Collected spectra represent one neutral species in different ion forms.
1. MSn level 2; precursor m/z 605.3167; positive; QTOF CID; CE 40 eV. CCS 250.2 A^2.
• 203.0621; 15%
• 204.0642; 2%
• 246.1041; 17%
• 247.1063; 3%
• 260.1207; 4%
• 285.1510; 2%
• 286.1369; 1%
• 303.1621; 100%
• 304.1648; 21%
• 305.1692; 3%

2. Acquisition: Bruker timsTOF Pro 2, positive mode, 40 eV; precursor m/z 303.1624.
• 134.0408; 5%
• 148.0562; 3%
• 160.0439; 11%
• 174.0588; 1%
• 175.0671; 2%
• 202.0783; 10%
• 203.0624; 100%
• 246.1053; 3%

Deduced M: 302.1547 from 605.3167 as [2M+H]+, 302.1551 from 303.1624 as [M+H]+.
Composition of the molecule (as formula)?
C16H19FN4O
Which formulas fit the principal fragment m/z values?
from the [M+H]+ precursor, 246.1053 C13H13FN3O+, 203.0624 C11H8FN2O+, 202.0783 C11H9FN3+, 160.0439 C9H5FN2+
2D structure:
C1(C)CN(C(=O)c2cc(C)n(-c3ccc(F)cc3)n2)CCN1
